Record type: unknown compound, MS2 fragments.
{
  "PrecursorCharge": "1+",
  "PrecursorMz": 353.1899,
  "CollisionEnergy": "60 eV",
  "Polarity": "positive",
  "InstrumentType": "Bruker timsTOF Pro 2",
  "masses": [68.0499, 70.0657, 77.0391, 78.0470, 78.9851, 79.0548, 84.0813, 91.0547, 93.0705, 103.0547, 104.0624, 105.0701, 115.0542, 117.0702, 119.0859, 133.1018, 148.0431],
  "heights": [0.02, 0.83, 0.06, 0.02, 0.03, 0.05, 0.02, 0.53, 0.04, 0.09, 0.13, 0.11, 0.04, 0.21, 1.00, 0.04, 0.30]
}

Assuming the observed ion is [M+H]+, M is 353.1899 - 1.0073 = 352.1826 Da.
46 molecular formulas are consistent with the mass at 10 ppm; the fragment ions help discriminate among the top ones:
C16H22F2N6O +0.9 ppm, 98%
C18H26ClFN4 -1.1 ppm, 90%
C18H28N2O3S +1.6 ppm, 99%
C19H21FN6 +4.1 ppm, 90%
C16H25FN6S -5.5 ppm, 90%
m/z 78.9851 fits C18H28N2O3S (as CH3O2S+) and rules out C16H22F2N6O.
C18H28N2O3S is favoured by the fragmentation data (+1.6 ppm; RDBE 6).
Annotated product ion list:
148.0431 C5H10NO2S+, loss of C13H19NO
119.0859 C9H11+, loss of C9H18N2O3S
117.0702 C9H9+, loss of C9H20N2O3S
91.0547 C7H7+, loss of C11H22N2O3S; benzyl/tropylium
70.0657 C4H8N+, loss of C14H21NO3S; pyrrolinium (proline/pyrrolidine immonium)
Fragmentation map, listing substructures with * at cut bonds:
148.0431 *C1CCCN1S(C)(=O)=O
119.0859 *c1ccc(C(*)(C)C)cc1
117.0702 *c1ccc(C(*)(C)C)cc1
91.0547 *Cc1ccc(*)cc1
In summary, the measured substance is CCc1ccc(C(C)(C)CNC(=O)C2CCCN2S(C)(=O)=O)cc1, of composition C18H28N2O3S.
